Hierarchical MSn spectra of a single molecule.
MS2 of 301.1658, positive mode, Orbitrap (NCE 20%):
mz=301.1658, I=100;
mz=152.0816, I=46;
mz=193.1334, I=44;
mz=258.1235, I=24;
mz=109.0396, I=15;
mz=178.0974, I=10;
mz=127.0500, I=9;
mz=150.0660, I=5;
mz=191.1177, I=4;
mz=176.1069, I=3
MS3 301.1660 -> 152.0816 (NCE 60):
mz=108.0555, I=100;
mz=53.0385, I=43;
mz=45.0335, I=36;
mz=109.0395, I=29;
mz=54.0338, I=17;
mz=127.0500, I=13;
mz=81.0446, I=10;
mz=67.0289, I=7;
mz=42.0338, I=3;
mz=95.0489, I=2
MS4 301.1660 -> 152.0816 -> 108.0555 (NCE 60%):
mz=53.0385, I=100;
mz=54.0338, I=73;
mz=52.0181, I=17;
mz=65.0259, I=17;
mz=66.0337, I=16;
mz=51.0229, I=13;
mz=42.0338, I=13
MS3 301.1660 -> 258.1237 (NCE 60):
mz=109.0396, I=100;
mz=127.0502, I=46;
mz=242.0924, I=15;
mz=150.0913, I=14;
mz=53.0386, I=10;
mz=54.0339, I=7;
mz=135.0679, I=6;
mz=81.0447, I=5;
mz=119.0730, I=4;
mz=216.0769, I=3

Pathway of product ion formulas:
C16H21N4O2+ -(C9H11NO)-> C7H10N3O+ -(C2H4O)-> C5H6N3+
C16H21N4O2+ -(C2H5N)-> C14H16N3O2+
Precursor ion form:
[M+H]+
Q: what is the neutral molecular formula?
C16H20N4O2
Please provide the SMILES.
COc1cccc(N2CCN(C(=O)c3[nH]ncc3C)CC2)c1
